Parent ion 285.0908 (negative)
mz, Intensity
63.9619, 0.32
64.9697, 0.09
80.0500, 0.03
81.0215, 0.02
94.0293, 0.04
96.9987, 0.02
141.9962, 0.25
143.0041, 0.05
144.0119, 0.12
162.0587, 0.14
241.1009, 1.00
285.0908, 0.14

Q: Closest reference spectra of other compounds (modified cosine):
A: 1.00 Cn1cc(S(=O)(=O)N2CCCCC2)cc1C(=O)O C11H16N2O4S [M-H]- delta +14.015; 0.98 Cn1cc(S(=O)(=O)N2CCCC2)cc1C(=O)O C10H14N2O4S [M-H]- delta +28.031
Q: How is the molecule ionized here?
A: [M-H]-
Q: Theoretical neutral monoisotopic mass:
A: 286.0987
Q: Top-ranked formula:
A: C12H18N2O4S
Q: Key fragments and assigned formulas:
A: 241.1009 C11H17N2O2S-, 141.9962 C5H4NO2S-, 63.9619 O2S-
Q: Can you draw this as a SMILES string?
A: CC1CCCN(S(=O)(=O)c2cc(C(=O)O)n(C)c2)C1
Q: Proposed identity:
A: 1-METHYL-4-[(3-METHYLPIPERIDIN-1-YL)SULFONYL]-1H-PYRROLE-2-CARBOXYLIC ACID
Q: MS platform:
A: Orbitrap ID-X
Q: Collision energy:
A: merged NCE 20/30/60
